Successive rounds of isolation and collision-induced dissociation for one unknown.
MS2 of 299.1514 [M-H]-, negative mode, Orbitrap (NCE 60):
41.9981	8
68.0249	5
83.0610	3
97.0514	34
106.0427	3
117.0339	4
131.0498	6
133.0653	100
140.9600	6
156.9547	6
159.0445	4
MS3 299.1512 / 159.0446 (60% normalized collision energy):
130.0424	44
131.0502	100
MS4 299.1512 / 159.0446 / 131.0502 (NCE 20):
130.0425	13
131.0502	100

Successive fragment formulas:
C16H19N4O2-, minus C6H12N4 gives C10H7O2-, minus CO gives C9H7O-
Which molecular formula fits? C16H20N4O2
Compound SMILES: CC(C)n1cnnc1CNC(=O)C1CCOc2ccccc21
